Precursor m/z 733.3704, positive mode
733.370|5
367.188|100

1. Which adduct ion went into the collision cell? [2M+H]+
2. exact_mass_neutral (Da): 366.1804
3. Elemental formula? C19H22N6O2
4. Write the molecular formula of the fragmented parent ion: C38H45N12O4+
5. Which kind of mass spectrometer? Bruker timsTOF Pro 2
6. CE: 20 eV
7. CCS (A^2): 250.5
